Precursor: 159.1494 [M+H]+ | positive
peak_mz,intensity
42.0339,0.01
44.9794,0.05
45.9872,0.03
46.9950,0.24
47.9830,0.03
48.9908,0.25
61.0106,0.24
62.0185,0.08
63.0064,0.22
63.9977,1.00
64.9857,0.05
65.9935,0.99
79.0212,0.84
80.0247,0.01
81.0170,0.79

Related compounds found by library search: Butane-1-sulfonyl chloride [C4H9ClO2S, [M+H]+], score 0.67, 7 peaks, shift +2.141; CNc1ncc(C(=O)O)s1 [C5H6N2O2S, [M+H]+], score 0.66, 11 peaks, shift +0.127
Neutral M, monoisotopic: 158.1419
MolecularFormula: C8H18N2O
MS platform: Orbitrap ID-X
Energy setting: 60% (normalized)
